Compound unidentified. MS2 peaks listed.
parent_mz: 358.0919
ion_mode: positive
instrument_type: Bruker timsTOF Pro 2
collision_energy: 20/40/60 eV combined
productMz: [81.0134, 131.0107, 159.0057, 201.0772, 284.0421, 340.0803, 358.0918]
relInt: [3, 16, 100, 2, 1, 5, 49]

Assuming [M+H]+, subtracting the adduct gives 358.0919 - 1.0073 = 357.0846 Da for the neutral.
Candidate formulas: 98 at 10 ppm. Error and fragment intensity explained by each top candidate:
C14H11F4N5O2 -0.7 ppm, 100%
C10H19N3O9S +1.2 ppm, 100%
C17H10F3N5O +2.5 ppm, 100%
C11H15N7O5S -2.6 ppm, 100%
Spectrum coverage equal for C17H10F3N5O and C14H11F4N5O2. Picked C17H10F3N5O, +2.5 ppm, RDBE 14.
Which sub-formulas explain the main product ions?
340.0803 C17H9F3N5+, loss of water (H2O)
159.0057 C7H2F3O+, loss of C10H9N5
131.0107 C6H2F3+, loss of C11H9N5O
Which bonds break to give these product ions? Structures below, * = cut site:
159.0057 *C(=O)c1c(F)cc(F)cc1F
131.0107 *c1c(F)cc(F)cc1F
Compound: c1(F)cc(F)c(C(=O)Nc2nc(C)nn2-c2ccc(C#N)cc2)c(F)c1; Formula: C17H10F3N5O
